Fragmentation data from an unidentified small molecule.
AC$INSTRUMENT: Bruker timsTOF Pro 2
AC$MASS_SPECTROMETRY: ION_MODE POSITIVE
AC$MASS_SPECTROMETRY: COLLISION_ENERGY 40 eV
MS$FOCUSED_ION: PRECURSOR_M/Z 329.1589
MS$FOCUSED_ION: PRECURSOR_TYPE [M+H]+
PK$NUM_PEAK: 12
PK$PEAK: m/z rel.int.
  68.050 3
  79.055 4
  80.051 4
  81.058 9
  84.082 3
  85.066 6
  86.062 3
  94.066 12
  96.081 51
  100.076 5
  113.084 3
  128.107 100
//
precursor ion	C15H20F3N4O+
formula	C15H19F3N4O
rdbe	7
smiles	COC1CC(CN(C)c2nc(C(F)(F)F)ccc2C#N)N(C)C1
